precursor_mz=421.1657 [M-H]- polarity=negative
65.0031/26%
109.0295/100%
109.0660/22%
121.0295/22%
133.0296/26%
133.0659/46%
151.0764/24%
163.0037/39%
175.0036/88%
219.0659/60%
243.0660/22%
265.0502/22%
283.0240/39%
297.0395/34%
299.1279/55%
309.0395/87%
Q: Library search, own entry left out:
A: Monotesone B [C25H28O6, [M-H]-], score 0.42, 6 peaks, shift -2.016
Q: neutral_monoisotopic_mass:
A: 422.1729
Q: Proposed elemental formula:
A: C25H26O6
Q: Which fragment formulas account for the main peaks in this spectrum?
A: 309.0395 C17H9O6-, 299.1279 C18H19O4-, 297.0395 C16H9O6-, 283.0240 C15H7O6-, 265.0502 C16H9O4-, 243.0660 C14H11O4-, 109.0295 C6H5O2-
Q: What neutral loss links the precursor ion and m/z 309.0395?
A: C8H16
Q: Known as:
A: Mulberrin
Q: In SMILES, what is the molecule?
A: CC(C)=CCc1c(-c2ccc(O)cc2O)oc2c(CC=C(C)C)c(O)cc(O)c2c1=O
Q: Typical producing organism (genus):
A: Morus
Q: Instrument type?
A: Orbitrap ID-X
Q: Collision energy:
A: 60% (normalized)
